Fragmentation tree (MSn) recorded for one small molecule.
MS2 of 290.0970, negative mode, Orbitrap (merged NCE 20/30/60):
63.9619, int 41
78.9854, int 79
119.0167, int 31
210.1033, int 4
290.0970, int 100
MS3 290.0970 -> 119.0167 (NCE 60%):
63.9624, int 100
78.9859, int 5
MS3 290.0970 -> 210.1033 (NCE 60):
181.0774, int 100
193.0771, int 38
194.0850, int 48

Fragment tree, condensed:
C14H16N3O2S- -(C10H9N3)-> C4H7O2S-
C14H16N3O2S- -(CH4O2S)-> C13H12N3-
Question: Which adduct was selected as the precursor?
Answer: [M-H]-
Question: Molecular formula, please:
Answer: C14H17N3O2S
Question: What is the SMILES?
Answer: Cc1ccc2ncnc(NCC3(S(C)(=O)=O)CC3)c2c1
